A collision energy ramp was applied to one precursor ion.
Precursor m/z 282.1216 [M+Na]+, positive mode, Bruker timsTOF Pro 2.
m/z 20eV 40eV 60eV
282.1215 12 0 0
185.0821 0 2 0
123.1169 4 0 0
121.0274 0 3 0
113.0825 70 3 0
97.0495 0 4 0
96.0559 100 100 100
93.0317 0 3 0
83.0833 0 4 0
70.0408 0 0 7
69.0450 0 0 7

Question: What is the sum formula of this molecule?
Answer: C14H17N3O2
Question: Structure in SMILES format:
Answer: c1cc(OCC(=O)Nc2c[nH]nc2C)cc(C)c1C
